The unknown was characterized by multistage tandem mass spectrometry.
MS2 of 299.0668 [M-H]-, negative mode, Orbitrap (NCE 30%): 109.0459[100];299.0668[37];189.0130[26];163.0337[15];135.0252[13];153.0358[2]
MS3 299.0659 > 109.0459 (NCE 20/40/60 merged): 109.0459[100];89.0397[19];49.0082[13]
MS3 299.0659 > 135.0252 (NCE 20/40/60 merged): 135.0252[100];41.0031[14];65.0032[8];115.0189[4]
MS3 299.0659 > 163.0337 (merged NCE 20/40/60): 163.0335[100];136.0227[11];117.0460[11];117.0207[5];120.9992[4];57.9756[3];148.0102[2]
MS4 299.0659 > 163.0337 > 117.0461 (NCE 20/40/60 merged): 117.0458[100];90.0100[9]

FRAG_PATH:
C16H12FN2OS- -(C9H6N2OS)-> C7H6F-
C16H12FN2OS- -(C8H8N2S)-> C8H4FO-
C16H12FN2OS- -(C8H5FO)-> C8H7N2S- -(CH2S)-> C7H5N2-
Give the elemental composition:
C16H13FN2OS
Annotated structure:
n1c(C)sc2cc(NC(=O)Cc3ccc(F)cc3)ccc12
